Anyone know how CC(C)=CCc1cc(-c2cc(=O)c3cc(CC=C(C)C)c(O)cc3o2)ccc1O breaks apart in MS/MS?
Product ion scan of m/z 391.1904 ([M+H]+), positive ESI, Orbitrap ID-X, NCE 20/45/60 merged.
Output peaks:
149.0230:75 167.0338:142 251.0701:44 279.0653:478 280.0731:120 335.1276:518 336.1355:69 391.1897:999
